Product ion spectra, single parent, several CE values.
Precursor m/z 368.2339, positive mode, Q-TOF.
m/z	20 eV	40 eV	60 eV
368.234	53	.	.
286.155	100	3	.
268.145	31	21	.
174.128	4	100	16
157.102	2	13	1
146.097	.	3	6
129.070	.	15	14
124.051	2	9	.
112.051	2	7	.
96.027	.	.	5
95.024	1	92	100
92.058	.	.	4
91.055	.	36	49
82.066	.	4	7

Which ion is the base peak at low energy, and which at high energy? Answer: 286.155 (C16H20N3O2+) and 95.024 (C4H3N2O+), respectively.
1. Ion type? [M+H]+
2. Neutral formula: C22H29N3O2
3. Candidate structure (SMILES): c1cn(C2CCCCC2)nc1C(=O)N1CCCC(CO)(c2ccccc2)C1
